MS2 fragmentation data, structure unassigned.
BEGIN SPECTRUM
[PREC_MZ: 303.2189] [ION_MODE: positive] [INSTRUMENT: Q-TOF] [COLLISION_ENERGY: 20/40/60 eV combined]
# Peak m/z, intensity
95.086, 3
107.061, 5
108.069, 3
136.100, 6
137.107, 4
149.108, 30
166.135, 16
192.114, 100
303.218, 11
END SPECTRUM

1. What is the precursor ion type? [M+H]+
2. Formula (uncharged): C17H26N4O
3. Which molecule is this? 3-(dicyclopropylmethyl)-1-(2-{5H,6H,7H,8H-imidazo[1,2-a]pyridin-2-yl}ethyl)urea
4. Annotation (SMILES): O=C(NCCc1cn2c(n1)CCCC2)NC(C1CC1)C1CC1
